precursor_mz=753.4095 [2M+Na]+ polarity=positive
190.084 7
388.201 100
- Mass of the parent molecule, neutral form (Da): 365.2103
- Which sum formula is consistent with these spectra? C22H27N3O2
- Which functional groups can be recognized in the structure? amide, lactam, benzene ring, pyridine
- Canonical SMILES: Cc1cccc(C(NC(=O)CN2CCCCCCC2=O)c2ccccn2)c1
- MS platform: Bruker timsTOF Pro 2
- CE: 60 eV
- Collision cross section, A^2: 272.1
